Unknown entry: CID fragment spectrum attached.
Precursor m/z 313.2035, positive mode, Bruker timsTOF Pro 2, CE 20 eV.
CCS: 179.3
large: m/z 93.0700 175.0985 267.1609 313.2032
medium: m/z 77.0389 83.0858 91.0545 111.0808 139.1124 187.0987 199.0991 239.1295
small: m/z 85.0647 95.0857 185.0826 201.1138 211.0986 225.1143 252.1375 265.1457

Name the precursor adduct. [M+H]+. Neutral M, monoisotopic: 312.1950. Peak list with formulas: 267.1609 C16H19N4+; 239.1295 C14H15N4+; 175.0985 C9H11N4+; 111.0808 C7H11O+; 93.0700 C7H9+. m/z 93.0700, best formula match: C7H9+. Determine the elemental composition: C18H24N4O. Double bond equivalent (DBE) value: 9. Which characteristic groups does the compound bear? aniline nitrogen, benzene ring. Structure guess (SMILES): CCOC1CC(Nc2cccc(-c3ncn(C)n3)c2)C12CCC2.
